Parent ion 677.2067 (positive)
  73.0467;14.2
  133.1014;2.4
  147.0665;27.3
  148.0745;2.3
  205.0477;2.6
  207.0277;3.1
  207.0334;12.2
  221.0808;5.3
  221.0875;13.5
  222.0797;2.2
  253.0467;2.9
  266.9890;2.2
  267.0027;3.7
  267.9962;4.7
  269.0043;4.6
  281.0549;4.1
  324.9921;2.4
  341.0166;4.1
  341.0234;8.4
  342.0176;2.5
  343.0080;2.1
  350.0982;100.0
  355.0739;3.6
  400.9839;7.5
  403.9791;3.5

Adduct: [2M+Na]+
Formula: C16H16F3NO3
Smiles: C(=O)(O)C1CCCN1C(=O)C1CC1c1ccccc1C(F)(F)F
Instrument: Bruker timsTOF Pro 2
Collision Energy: 60 eV
Ccs: 239.9
